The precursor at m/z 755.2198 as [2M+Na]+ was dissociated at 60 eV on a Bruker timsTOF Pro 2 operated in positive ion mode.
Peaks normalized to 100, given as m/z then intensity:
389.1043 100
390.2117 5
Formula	C19H18N4O2S
